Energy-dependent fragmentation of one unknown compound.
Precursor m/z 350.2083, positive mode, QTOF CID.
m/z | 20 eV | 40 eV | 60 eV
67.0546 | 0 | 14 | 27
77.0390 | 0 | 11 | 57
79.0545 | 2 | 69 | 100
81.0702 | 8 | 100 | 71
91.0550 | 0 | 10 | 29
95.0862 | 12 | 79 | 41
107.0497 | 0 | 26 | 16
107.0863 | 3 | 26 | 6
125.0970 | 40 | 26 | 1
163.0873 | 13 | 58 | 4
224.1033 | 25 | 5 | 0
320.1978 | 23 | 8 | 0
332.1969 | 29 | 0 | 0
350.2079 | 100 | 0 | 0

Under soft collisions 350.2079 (C18H28N3O4+) leads; under hard collisions 79.0545 (C6H7+) leads.
{"adduct": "[M+H]+", "fragments": "332.1969 C18H26N3O3+; 320.1978 C17H26N3O3+; 224.1033 C10H14N3O3+; 163.0873 C9H11N2O+; 125.0970 C8H13O+; 107.0863 C8H11+; 107.0497 C7H7O+; 95.0862 C7H11+", "formula": "C18H27N3O4", "smiles": "Cc1noc(C2CC(O)C(CNC(=O)C3(C4CC4)CCOCC3)C2)n1"}
